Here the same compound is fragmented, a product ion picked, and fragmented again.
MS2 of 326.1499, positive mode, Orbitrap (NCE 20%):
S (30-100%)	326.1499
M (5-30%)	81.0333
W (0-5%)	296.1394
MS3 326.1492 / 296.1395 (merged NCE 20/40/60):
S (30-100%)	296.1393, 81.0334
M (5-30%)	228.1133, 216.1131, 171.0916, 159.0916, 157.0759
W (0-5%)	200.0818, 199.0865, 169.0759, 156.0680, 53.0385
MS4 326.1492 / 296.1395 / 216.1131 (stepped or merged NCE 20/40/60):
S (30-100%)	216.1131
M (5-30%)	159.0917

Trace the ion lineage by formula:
C18H20N3O3+, minus CH2O gives C17H18N3O2+, minus C5H4O gives C12H14N3O+
{"adduct": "[M+H]+", "formula": "C18H19N3O3", "smiles": "O=C(Cn1c(C2CCCO2)nc2ccccc21)NCc1ccco1"}
